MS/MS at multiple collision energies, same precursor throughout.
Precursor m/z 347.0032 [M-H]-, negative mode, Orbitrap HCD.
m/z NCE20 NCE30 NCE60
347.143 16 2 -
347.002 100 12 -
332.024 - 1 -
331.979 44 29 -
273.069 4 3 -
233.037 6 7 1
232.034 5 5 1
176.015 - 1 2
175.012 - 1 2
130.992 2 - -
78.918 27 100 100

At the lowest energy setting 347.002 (C15H12BrN2O3-) is the base peak; at the highest, 78.918 (Br-) is.
FORMULA: C15H13BrN2O3
SMILES: COc1cc(C=Nc2oc(C)c(C)c2C#N)cc(Br)c1O
